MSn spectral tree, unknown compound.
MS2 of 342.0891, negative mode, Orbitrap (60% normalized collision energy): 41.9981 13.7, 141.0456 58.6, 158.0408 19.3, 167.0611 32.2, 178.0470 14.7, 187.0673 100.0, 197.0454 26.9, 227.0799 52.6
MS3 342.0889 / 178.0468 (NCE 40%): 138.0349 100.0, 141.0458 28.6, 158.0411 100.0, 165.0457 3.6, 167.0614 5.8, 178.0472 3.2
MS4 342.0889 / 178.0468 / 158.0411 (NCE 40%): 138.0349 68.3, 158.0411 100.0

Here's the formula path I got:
C15H15F3N3OS-, minus C5H9FN2OS gives C10H6F2N-, minus FH gives C10H5FN-
1. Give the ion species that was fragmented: [M-H]-
2. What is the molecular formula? C15H16F3N3OS
3. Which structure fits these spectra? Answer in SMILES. FC(F)(F)c1[nH]c2ccccc2c1CCNC(=O)C1CSCN1
